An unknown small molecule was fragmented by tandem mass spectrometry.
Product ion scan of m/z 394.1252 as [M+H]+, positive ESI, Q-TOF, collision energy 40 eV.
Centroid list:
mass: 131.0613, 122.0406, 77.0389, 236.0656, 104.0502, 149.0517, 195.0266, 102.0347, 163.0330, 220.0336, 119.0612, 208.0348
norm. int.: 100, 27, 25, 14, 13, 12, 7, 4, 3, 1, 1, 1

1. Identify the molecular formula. C19H16FN7S
2. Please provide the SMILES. C=CCn1c(SCc2nnnn2-c2ccccc2)nnc1-c1ccccc1F
